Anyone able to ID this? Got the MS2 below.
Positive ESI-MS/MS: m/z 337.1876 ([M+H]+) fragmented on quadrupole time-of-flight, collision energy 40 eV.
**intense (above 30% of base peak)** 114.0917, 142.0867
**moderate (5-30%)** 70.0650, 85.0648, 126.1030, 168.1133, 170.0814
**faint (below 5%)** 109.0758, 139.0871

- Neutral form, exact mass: 336.1798
- The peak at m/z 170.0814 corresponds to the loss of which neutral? C8H13N3O
- Anyone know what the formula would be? C16H24N4O4
- Determine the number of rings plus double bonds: 7
- Translate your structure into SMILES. Cc1nc(C2CCCN(C(=O)CN3CCCCC(O)C3=O)C2)no1
